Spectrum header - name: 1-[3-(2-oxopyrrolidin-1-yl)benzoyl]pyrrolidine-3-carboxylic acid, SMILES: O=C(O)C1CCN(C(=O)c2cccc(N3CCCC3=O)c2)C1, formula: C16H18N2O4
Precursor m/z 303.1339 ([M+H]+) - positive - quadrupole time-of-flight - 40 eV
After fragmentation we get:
Minor, below 5%: m/z 104.050 [C7H6N+]
Intermediate, 5-30%: m/z 115.055 [C9H7+] / 117.065 / 132.045 [C8H6NO+] / 132.081 [C9H10N+]
Dominant, above 30% of base peak: m/z 160.076 [C10H10NO+] / 188.071 [C11H10NO2+]
Collision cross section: 171.9
